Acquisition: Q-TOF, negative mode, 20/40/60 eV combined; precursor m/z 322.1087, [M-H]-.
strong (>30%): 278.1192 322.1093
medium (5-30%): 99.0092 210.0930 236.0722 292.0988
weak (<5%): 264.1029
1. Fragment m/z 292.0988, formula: C18H14NO3-
2. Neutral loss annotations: CH2O (formaldehyde) to 292.0988, CO2 (carbon dioxide) to 278.1192
3. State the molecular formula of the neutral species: C19H17NO4
4. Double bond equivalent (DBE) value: 12
5. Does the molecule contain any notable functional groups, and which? carboxylic acid; lactam; benzene ring
6. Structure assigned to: 1-[3-(2,3-dihydro-1-benzofuran-5-yl)phenyl]-5-oxopyrrolidine-3-carboxylic acid
7. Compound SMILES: c1(-c2ccc3c(c2)CCO3)cccc(N2CC(C(=O)O)CC2=O)c1
